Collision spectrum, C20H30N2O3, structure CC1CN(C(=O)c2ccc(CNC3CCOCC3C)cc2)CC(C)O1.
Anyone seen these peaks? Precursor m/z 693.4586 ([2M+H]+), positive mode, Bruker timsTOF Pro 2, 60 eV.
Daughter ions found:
Mass, Height, label
232.134, 100, C14H18NO2+
347.235, 18, C20H31N2O3+
249.160, 15, C14H21N2O2+
204.139, 14, C13H18NO+
91.054, 9, C7H7+
134.061, 8, C8H8NO+
114.091, 5, C6H12NO+
Ion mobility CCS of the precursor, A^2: 278.6
